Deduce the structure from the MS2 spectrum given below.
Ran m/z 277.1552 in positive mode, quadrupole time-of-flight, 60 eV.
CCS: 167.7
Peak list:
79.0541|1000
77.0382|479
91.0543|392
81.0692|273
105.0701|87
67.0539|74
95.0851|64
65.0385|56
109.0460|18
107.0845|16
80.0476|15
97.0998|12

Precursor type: [M+H]+. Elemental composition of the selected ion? C15H21N2O3+. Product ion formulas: 105.0701 C8H9+, 91.0543 C7H7+, 81.0692 C6H9+, 79.0541 C6H7+, 77.0382 C6H5+. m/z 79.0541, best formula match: C6H7+. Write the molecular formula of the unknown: C15H20N2O3. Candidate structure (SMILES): O=C(NC1CCOC12CCCC2)c1cc(C2CC2)no1. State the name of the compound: 3-cyclopropyl-N-{1-oxaspiro[4.4]nonan-4-yl}-1,2-oxazole-5-carboxamide.
